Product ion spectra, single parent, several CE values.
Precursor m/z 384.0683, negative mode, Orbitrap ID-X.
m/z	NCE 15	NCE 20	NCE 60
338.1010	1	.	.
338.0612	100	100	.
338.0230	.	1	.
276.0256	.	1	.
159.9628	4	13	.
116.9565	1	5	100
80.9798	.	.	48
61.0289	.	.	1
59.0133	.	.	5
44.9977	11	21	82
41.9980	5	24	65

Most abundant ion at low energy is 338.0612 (C16H17ClNO3S-); at high energy it is 116.9565 (C4H2ClS-).
Question: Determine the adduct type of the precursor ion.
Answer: [M+HCOO]-
Question: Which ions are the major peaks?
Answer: 338.0612 C16H17ClNO3S-, 159.9628 C5H3ClNOS-, 116.9565 C4H2ClS-, 80.9798 C4HS-, 41.9980 CNO-
Question: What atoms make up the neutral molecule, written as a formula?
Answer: C16H18ClNO3S
Question: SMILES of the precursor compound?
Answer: Cc1ccc(C(CNC(=O)c2ccc(Cl)s2)OCCO)cc1
